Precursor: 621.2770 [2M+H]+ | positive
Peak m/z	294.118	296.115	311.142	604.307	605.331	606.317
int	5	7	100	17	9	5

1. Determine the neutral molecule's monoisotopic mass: 310.1351
2. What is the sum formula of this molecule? C15H22N2O3S
3. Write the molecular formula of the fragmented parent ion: C30H45N4O6S2+
4. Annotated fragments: 311.142 C15H23N2O3S+
5. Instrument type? Bruker timsTOF Pro 2
6. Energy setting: 20 eV
7. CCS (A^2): 232.5
